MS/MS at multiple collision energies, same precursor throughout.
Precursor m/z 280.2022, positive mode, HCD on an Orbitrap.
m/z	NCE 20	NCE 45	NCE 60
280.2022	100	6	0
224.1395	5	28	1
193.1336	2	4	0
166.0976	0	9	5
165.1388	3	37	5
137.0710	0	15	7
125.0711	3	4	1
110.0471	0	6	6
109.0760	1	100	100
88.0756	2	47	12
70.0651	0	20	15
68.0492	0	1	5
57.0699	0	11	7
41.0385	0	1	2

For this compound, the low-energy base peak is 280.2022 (C15H26N3O2+) and the high-energy base peak is 109.0760 (C6H9N2+).
{"adduct": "[M+H]+", "fragments": "224.1395 C11H18N3O2+, 165.1388 C10H17N2+, 137.0710 C7H9N2O+, 109.0760 C6H9N2+, 88.0756 C4H10NO+, 70.0651 C4H8N+, 57.0699 C4H9+", "formula": "C15H25N3O2", "smiles": "Cc1nn(CC(C)C)c(C)c1CC(=O)N1CC(C)(O)C1"}
